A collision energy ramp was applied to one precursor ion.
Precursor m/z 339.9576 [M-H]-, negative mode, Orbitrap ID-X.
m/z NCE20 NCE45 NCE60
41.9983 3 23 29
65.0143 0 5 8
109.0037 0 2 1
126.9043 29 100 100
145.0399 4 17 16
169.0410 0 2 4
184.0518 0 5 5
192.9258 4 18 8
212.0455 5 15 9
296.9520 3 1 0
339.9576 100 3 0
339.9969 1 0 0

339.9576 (C11H7IN3O2-) rules the low-energy spectrum, and 126.9043 (I-) rules the high-energy one.
fragments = 212.0455 C11H6N3O2-; 192.9258 C3H2IN2-; 126.9043 I-; 41.9983 CNO-
formula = C11H8IN3O2
smiles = O=C(Nc1[nH]c(=O)ncc1I)c1ccccc1
